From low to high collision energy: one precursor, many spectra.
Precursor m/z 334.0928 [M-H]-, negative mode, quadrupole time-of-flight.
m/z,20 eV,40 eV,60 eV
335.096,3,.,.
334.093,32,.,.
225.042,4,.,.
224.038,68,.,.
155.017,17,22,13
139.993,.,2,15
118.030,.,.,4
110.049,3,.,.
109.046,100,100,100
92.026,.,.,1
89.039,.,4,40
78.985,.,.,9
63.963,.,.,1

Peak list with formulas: 224.038 C10H10NO3S-; 155.017 C7H7O2S-; 139.993 C6H4O2S-; 109.046 C7H6F-; 89.039 C7H5-
What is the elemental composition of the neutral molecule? C17H18FNO3S
Structural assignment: CC(NC(=O)Cc1cccc(F)c1)c1ccc(S(C)(=O)=O)cc1
